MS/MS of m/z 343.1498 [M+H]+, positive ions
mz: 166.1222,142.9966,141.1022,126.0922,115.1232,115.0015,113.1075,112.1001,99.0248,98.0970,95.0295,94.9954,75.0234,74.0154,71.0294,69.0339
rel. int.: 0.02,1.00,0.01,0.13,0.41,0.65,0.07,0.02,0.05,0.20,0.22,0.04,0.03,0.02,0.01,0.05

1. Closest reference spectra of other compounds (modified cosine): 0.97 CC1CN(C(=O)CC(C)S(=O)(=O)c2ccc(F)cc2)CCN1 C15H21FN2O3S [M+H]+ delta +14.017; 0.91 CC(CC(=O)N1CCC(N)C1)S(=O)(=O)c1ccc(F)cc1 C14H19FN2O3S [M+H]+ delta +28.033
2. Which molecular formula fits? C16H23FN2O3S
3. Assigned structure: O=C(CC(C)S(=O)(=O)c1ccc(F)cc1)N1CC(C)NC(C)C1
4. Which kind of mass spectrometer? Bruker timsTOF Pro 2
5. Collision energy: 60 eV
6. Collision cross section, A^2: 173.6
